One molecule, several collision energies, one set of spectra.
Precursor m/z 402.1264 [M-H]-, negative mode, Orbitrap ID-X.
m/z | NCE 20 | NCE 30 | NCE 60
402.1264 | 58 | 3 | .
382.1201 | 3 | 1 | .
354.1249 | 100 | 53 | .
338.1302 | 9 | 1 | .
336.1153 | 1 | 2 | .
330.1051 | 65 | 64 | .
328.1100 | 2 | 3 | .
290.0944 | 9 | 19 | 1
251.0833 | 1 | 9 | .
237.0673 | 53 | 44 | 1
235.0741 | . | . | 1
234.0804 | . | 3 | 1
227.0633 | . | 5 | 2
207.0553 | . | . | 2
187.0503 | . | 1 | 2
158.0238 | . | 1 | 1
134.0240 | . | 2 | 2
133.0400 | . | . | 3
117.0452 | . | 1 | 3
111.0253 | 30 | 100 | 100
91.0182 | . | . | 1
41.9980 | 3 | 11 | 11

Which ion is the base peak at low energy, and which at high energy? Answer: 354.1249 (C22H16N3O2-) and 111.0253 (C6H4FO-), respectively.
For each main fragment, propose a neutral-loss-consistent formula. 354.1249 C22H16N3O2-; 111.0253 C6H4FO-; 41.9980 CNO-
From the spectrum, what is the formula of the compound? C23H18FN3O3
Deduced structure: CC(Oc1ccccc1F)C(=O)Nc1ccc(-c2nc(-c3ccccc3)no2)cc1
Putative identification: 2-(2-fluorophenoxy)-N-[4-(3-phenyl-1,2,4-oxadiazol-5-yl)phenyl]propanamide
